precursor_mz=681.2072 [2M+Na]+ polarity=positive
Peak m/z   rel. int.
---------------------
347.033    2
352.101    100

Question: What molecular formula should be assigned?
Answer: C15H20FNO4S
Question: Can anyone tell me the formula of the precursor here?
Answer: C30H40F2N2NaO8S2+
Question: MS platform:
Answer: Bruker timsTOF Pro 2
Question: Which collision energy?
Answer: stepped 20/40/60 eV
Question: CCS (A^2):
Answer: 242.4
